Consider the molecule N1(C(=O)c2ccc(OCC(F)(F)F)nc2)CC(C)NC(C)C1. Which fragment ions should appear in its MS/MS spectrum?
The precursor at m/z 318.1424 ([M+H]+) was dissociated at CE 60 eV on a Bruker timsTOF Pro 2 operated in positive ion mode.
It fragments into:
Dominant: m/z 93.0216	176.0332 [C7H5F3NO+]	204.0289
Intermediate: m/z 95.0135	101.0205 [C2H4F3O+]	107.0374	121.0272 [C7H5O2+]	128.0318	136.0378	148.0378 [C6H5F3N+]	149.0217
Minor: m/z 89.0204	96.0248	110.0221
Collision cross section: 179.7
